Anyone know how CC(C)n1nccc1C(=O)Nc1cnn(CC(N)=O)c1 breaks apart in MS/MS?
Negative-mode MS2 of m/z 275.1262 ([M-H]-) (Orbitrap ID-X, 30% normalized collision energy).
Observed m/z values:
major [over 30%]: m/z 41.9981, 67.0296, 165.0412, 233.0786, 275.1257
moderate [5 to 30%]: m/z 95.0246, 190.0728, 205.1087, 217.0963, 232.1197
minor [up to 5%]: m/z 110.0355, 122.0355, 163.0619
